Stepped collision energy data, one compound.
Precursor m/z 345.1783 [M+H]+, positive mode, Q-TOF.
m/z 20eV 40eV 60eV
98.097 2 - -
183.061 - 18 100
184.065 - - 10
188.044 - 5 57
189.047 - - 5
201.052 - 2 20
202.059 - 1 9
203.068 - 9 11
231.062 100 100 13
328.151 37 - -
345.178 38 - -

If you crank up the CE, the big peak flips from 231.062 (C14H9F2O+) to 183.061 (C13H8F+).
- Main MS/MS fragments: 328.151 C20H20F2NO+; 231.062 C14H9F2O+; 203.068 C13H9F2+; 201.052 C13H7F2+; 188.044 C12H6F2+; 183.061 C13H8F+
- Which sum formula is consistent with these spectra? C20H22F2N2O
- So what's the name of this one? 1-{2,4'-difluoro-2'-methyl-[1,1'-biphenyl]-4-carbonyl}-2-methylpiperidin-4-amine
- Predicted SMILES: Cc1cc(F)ccc1-c1ccc(C(=O)N2CCC(N)CC2C)cc1F
